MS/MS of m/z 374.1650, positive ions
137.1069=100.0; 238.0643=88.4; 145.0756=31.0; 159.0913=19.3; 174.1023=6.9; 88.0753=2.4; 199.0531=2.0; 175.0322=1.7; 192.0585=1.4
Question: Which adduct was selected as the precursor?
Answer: [M+H]+
Question: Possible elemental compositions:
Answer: C19H29Cl2NO2 (+0.5 ppm), C18H23N5O2S (+1.3 ppm), C15H27ClF3N3S (+2.9 ppm); 35 CHNOPSFCl formulas within 5 ppm
Question: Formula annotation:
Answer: C18H23N5O2S
Question: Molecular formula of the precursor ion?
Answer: C18H24N5O2S+
Question: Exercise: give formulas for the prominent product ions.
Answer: 238.0643 C10H12N3O2S+, 174.1023 C10H12N3+, 159.0913 C10H11N2+, 145.0756 C9H9N2+, 137.1069 C8H13N2+
Question: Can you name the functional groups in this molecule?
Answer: sulfonamide, benzene ring, pyrazole
Question: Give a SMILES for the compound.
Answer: Cn1nc2c(c1S(=O)(=O)NCCc1nn(C)c3ccccc13)CCCC2
Question: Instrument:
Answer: Orbitrap ID-X
Question: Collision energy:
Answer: 30% (normalized)
